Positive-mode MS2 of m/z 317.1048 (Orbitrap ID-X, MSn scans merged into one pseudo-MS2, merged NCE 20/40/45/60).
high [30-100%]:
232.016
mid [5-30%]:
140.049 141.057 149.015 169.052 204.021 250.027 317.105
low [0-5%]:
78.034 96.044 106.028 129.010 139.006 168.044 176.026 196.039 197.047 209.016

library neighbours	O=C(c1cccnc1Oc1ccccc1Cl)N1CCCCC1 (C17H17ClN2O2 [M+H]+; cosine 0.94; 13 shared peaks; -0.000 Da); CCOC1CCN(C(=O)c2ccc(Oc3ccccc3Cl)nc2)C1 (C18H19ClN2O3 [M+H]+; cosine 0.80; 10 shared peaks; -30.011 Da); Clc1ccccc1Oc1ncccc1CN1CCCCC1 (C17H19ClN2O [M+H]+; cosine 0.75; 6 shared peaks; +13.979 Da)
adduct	[M+H]+
formula	C17H17ClN2O2
rdbe	10
smiles	Cc1ccc(NCN2C(=O)C3C4C=CC(C4)C3C2=O)cc1Cl
